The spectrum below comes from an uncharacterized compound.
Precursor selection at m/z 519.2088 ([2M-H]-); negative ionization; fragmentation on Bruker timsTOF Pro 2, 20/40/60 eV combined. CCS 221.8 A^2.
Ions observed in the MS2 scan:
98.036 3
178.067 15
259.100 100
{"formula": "C13H13FN4O", "smiles": "O=C(NCc1ncn[nH]1)C1CC1c1ccc(F)cc1", "name": "(1R,2R)-2-(4-fluorophenyl)-N-[(4H-1,2,4-triazol-3-yl)methyl]cyclopropane-1-carboxamide"}
